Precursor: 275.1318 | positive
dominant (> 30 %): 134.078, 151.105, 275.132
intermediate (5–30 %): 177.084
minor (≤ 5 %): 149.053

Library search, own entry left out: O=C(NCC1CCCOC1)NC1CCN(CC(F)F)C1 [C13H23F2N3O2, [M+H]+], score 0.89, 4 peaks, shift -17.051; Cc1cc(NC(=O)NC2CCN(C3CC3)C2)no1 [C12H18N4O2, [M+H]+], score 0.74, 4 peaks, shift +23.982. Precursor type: [M+H]+. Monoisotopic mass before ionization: 274.1241. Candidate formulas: C11H16F2N4O2 (+1.4 ppm), C14H18N4S (-2.5 ppm), C16H19ClN2 (+3.1 ppm), C10H20F2O6 (+6.3 ppm); 17 CHNOPSFCl formulas within 10 ppm. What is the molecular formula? C11H16F2N4O2. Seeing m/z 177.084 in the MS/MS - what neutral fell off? C4H6N2O. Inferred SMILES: Cc1nocc1NC(=O)NC1CCN(CC(F)F)C1. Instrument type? Bruker timsTOF Pro 2. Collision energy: 20 eV. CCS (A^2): 161.5.
